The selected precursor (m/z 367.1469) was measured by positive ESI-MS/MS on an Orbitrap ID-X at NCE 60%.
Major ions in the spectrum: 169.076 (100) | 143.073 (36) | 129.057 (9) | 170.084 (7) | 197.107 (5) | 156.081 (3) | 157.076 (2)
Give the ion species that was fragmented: [M+H]+. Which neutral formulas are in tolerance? C21H22N2O2S (-1.6 ppm), C16H22F4N2OS (+2.0 ppm), C15H24ClF5O2 (+3.1 ppm), C12H22F4N2O6 (-4.8 ppm); 48 CHNOPSFCl formulas within 5 ppm. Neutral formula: C21H22N2O2S. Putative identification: 3-(3,4-dimethylbenzenesulfonyl)-4-(pyrrolidin-1-yl)quinoline. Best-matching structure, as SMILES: Cc1ccc(S(=O)(=O)c2cnc3ccccc3c2N2CCCC2)cc1C.
